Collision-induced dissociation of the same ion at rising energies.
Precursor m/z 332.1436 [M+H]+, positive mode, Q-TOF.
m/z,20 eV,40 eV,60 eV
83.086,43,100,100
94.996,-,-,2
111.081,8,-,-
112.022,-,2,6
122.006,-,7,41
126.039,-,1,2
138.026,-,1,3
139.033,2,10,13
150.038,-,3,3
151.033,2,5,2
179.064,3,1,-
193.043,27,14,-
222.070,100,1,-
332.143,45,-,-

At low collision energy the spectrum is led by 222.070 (C10H12N3OS+); at high energy, 83.086 (C6H11+) takes over.
1. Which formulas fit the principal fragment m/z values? 222.070 C10H12N3OS+; 193.043 C9H9N2OS+; 139.033 C6H7N2S+; 83.086 C6H11+
2. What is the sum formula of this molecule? C17H21N3O2S
3. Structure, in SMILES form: C1CCC(C(=O)N2CC(c3nc(-c4cscc4C)no3)C2)CC1
